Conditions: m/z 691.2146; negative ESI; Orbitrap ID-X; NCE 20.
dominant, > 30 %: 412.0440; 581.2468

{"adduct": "[M+HCOO]-", "neutral_mass": "646.2163", "formula": "C30H39ClN6O4S2", "smiles": "CNc1nccc(CN(C2CCC(N)CC2)S(=O)(=O)c2ccc(S(=O)(=O)N(Cc3ccc(Cl)cc3)C3CCCC3)cc2)n1", "name": "Deltasonamide 2"}
